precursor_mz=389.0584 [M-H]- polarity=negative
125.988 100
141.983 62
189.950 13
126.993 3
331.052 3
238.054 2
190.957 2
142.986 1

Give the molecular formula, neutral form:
C15H19ClN2O6S
Identify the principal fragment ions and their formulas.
189.950 C6H3ClO3S-
What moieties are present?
carboxylic acid, amide, sulfonamide, benzene ring, piperidine, aryl chloride
Structure, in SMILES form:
CNC(=O)C1CCCN(S(=O)(=O)c2ccc(OCC(=O)O)c(Cl)c2)C1
MS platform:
Bruker timsTOF Pro 2
Which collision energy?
60 eV
Collision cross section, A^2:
176.9
